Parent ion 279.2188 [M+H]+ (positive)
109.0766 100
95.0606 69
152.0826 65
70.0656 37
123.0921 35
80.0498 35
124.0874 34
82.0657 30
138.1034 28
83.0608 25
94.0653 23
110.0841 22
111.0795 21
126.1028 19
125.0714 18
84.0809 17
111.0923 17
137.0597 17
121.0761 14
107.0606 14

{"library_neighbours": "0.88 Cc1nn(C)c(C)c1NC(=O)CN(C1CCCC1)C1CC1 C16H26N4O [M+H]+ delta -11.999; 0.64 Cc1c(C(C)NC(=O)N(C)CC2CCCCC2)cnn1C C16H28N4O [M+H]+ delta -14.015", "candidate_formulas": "C15H26N4O (+3.1 ppm), C14H31ClN2O (-3.5 ppm), C14H30O5 (+7.9 ppm), C8H23FN10 (+8.6 ppm), C12H30N4OS (-9.0 ppm); 7 CHNOPSFCl formulas within 10 ppm", "formula": "C15H26N4O", "precursor_ion": "C15H27N4O+", "fragments": "152.0826 C7H10N3O+, 123.0921 C7H11N2+, 109.0766 C6H9N2+, 95.0606 C5H7N2+, 70.0656 C4H8N+", "smiles": "Cc1nn(C)c(C)c1NC(=O)CN(CC(C)C)C1CC1", "name": "2-[cyclopropyl(2-methylpropyl)amino]-N-(1,3,5-trimethyl-1H-pyrazol-4-yl)acetamide", "instrument": "Bruker timsTOF Pro 2", "collision_energy": "60 eV", "ccs": "167.1"}
